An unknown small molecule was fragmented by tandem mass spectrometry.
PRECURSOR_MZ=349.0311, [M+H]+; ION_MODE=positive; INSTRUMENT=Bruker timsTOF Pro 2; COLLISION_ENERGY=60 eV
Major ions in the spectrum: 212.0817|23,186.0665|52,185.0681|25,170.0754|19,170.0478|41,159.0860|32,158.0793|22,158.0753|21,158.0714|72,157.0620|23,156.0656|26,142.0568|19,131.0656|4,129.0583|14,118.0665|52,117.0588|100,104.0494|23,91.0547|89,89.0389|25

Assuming [M+H]+, subtracting the adduct gives 349.0311 - 1.0073 = 348.0238 Da for the neutral.
The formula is C14H13BrN4O2 (+4.7 ppm, RDBE 10).
Fragment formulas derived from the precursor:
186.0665 C10H8N3O+, loss of C4H6BrNO
170.0478 C10H6N2O+, loss of C4H8BrN2O
158.0714 C9H8N3+, loss of C5H6BrNO2
118.0665 C8H8N+, loss of C6H6BrN3O2
117.0588 C8H7N+, loss of C6H7BrN3O2
Answer: C14H13BrN4O2, O=C1NCCC1Nc1cccc(Oc2ncc(Br)cn2)c1
